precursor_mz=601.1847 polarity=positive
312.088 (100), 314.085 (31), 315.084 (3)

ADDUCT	[2M+Na]+
FORMULA	C15H16ClN3O
INSTRUMENT	Bruker timsTOF Pro 2
COLLISION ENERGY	20 eV
CCS	253.4
